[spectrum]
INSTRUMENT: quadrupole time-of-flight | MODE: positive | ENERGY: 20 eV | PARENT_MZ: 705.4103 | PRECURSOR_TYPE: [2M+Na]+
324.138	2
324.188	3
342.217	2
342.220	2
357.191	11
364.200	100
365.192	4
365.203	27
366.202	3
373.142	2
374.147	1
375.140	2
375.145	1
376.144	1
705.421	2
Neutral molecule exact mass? 341.2103
Proposed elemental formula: C20H27N3O2
